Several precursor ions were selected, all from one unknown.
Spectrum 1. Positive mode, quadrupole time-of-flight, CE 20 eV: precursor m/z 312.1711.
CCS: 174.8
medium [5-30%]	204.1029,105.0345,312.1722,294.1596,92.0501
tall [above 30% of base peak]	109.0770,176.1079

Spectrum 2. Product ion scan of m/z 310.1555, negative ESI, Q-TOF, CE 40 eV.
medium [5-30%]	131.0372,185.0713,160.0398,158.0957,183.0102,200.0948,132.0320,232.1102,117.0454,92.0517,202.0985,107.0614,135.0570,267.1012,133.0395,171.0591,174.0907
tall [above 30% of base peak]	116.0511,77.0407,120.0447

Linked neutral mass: 311.1638 from 312.1711 as [M+H]+; 311.1628 from 310.1555 as [M-H]-
{"formula": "C18H21N3O2", "fragments": "from the [M+H]+ precursor, 294.1596 C18H20N3O+, 204.1029 C12H14NO2+, 176.1079 C11H14NO+, 109.0770 C6H9N2+, 105.0345 C7H5O+", "smiles": "CC(C)C(NC(=O)c1ccccc1)C(=O)NCc1ccccn1"}
